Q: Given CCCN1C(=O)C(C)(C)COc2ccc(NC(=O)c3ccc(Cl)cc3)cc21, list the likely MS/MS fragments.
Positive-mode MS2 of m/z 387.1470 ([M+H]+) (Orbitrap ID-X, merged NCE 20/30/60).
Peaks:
{138.994 <1.00> [C7H4ClO+]  317.105 <0.34> [C17H18ClN2O2+]  369.136 <0.14> [C21H22ClN2O2+]  139.005 <0.13>  387.146 <0.13> [C21H24ClN2O3+]  205.097 <0.09> [C11H13N2O2+]  273.043 <0.09> [C14H10ClN2O2+]  248.152 <0.09> [C14H20N2O2+]  129.010 <0.06>  275.058 <0.05> [C14H12ClN2O2+]  302.082 <0.02>}
